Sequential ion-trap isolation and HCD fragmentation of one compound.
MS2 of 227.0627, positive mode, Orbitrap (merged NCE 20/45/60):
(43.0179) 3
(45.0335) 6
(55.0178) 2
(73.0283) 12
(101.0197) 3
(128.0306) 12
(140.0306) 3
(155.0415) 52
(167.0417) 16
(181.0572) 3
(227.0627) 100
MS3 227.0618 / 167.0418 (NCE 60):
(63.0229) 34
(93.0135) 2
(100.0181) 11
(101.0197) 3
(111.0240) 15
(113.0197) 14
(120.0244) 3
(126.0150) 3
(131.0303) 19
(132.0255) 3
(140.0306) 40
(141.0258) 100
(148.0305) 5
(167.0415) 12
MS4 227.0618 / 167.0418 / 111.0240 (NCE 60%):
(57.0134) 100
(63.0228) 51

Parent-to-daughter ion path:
C10H9F2N2O2+, minus C2H4O2 gives C8H5F2N2+
1. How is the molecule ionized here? [M+H]+
2. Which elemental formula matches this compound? C10H8F2N2O2
3. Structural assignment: O=C(O)CCn1cnc2cc(F)c(F)cc21
